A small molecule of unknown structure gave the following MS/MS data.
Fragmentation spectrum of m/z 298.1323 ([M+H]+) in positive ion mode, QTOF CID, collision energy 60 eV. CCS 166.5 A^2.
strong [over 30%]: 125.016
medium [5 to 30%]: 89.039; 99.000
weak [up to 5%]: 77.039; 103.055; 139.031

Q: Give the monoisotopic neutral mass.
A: 297.1244
Q: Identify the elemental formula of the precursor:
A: C14H21ClN3O2+
Q: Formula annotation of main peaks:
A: 125.016 C7H6Cl+; 89.039 C7H5+
Q: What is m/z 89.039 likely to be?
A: C7H5+
Q: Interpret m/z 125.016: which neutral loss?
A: C7H15N3O2
Q: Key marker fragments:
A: 125.016 = chlorobenzyl
Q: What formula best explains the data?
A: C14H20ClN3O2
Q: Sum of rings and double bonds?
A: 6
Q: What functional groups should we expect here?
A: amide; urea; benzene ring; aryl chloride
Q: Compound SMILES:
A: CC(C)C(c1ccccc1Cl)N(C)C(=O)CNC(N)=O
